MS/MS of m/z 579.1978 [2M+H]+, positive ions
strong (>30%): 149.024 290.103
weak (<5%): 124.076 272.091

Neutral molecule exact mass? 289.0950. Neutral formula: C15H15NO5. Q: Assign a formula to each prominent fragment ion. 290.103 C15H16NO5+; 272.091 C15H14NO4+; 149.024 C8H5O3+; 124.076 C7H10NO+. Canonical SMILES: O=C(O)C1CC2CCC1N2C(=O)c1cccc2c1OCO2. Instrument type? Bruker timsTOF Pro 2. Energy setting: stepped 20/40/60 eV. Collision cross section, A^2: 217.7.
